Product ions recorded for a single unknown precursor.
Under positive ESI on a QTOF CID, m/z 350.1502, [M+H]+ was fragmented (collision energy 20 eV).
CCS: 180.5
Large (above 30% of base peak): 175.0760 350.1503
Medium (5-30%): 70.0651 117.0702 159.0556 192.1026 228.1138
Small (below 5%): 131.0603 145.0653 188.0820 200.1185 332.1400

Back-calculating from [M+H]+, 350.1502 - 1.0073 yields a neutral mass of 349.1429 Da.
65 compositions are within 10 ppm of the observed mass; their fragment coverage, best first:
C20H19N3O3 +0.8 ppm, 100%
C13H19N9OS -1.2 ppm, 100%
C15H20ClN7O +3.3 ppm, 100%
C14H20N7O2P +3.8 ppm, 100%
Fragment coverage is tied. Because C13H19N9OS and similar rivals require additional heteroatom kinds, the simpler C20H19N3O3 is chosen (+0.8 ppm; RDBE 13).
Fragment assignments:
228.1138 C13H14N3O+, loss of C7H6O2
192.1026 C11H14NO2+, loss of C9H6N2O
175.0760 C11H11O2+, loss of C9H9N3O
117.0702 C9H9+, loss of C11H11N3O3
70.0651 C4H8N+, loss of C16H12N2O3; pyrrolinium (proline/pyrrolidine immonium)
Bond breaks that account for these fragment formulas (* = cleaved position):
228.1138 *C1CCCN1C(=O)Cc1n[nH]c2ccccc12
192.1026 *N1CCCC1c1ccc2c(c1)OCO2
175.0760 *CCCC(*)c1ccc2c(c1)OCO2
70.0651 *C1CCCN1*
Verdict: C1CC(c2ccc3c(c2)OCO3)N(C(=O)Cc2n[nH]c3ccccc23)C1 (formula C20H19N3O3).
